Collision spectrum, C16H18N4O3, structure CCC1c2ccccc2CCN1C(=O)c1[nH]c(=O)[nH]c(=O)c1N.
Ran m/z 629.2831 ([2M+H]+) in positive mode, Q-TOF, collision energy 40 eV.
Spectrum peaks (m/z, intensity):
ProductMz;relative abundance;ion
315.147;100.0;C16H19N4O3+
188.107;7.2;C12H14NO+
162.128;17.0;C11H16N+
154.026;4.7;C5H4N3O3+
145.102;23.0;C11H13+
117.073;8.0;
